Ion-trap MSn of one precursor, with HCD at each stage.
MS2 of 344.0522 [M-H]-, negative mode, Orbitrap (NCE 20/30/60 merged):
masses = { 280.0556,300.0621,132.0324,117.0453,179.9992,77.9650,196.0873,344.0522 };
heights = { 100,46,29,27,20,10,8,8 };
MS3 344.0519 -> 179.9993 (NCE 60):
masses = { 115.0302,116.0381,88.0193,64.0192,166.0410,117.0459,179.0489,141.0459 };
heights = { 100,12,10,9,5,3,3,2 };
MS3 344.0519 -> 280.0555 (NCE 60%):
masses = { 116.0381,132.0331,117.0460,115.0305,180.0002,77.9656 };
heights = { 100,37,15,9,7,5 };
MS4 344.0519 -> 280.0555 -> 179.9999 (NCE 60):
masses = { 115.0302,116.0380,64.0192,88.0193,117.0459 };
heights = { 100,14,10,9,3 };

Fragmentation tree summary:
C13H12F2N3O4S- -(CHFO2)-> C12H11FN3O2S- -(C5H7FN)-> C7H4N2O2S-
Which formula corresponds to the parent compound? C13H13F2N3O4S. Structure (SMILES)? n1cccc2c(S(=O)(=O)N3CCC(F)(F)C(C(=O)O)C3)c[nH]c12.
